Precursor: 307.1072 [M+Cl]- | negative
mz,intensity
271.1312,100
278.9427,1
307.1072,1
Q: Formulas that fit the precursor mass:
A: C18H18F2 (+0.5 ppm), C13H16N6O (-2.8 ppm), C15H25ClS (+4.6 ppm); 9 CHNOPSFCl formulas within 5 ppm
Q: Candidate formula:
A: C13H16N6O
Q: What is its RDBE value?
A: 9
Q: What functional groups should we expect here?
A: pyrimidine
Q: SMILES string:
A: O=c1[nH]nc(CNc2nc(C3CC3)nc3c2CCC3)[nH]1
Q: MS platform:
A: Orbitrap ID-X
Q: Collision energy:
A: 15% (normalized)
